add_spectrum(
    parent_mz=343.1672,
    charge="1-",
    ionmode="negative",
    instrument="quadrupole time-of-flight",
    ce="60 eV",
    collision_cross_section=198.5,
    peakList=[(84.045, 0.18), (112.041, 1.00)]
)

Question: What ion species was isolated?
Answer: [M-H]-
Question: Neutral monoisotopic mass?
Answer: 344.1736
Question: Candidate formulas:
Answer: C16H25FN2O5 (-0.8 ppm), C19H24N2O4 (+2.5 ppm), C9H23ClF2N10 (-5.5 ppm), C15H30ClFO5 (-6.1 ppm); 53 CHNOPSFCl formulas within 10 ppm
Question: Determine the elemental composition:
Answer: C19H24N2O4
Question: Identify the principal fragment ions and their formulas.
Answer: 112.041 C5H6NO2-, 84.045 C4H6NO-
Question: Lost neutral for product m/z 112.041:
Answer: C14H17NO2
Question: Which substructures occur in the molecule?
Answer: carboxylic acid, amide, lactam, benzene ring
Question: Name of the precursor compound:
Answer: 4-{[1-(1-cyclopentyl-5-oxopyrrolidin-3-yl)-N-methylformamido]methyl}benzoic acid
Question: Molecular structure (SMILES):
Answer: CN(Cc1ccc(C(=O)O)cc1)C(=O)C1CC(=O)N(C2CCCC2)C1
